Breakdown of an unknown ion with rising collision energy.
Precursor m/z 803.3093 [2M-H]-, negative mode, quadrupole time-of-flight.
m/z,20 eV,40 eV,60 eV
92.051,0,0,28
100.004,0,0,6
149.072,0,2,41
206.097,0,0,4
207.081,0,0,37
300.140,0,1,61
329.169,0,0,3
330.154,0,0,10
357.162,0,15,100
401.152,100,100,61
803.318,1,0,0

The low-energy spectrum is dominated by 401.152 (C24H21N2O4-), the high-energy spectrum by 357.162 (C23H21N2O2-).
Fragments	401.152 C24H21N2O4-, 357.162 C23H21N2O2-, 300.140 C21H18NO-, 207.081 C15H11O-, 149.072 C8H9N2O-, 92.051 C6H6N-
Formula	C24H22N2O4
Smiles	c1(C(=O)NCC(=O)O)ccc(NC(=O)c2ccccc2CCc2ccccc2)cc1
Name	2-({4-[2-(2-phenylethyl)benzamido]phenyl}formamido)acetic acid
